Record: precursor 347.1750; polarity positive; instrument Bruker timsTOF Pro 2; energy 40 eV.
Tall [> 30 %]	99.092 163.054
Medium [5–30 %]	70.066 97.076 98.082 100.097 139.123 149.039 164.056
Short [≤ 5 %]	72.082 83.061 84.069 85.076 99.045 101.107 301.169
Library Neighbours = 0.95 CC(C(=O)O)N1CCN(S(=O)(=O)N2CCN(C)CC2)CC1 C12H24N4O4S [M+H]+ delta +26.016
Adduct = [M+H]+
Candidate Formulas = C12H20F2N8O2 (0.0 ppm), C14H26N4O4S (+0.7 ppm), C20H27O3P (-5.9 ppm); 53 CHNOPSFCl formulas within 10 ppm
Formula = C14H26N4O4S
Diagnostic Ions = 72.082 = valine immonium
Groups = carboxylic acid, tertiary amine, sulfonamide, piperazine
Smiles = CN1CCN(S(=O)(=O)N2CCN(C(C(=O)O)C3CC3)CC2)CC1
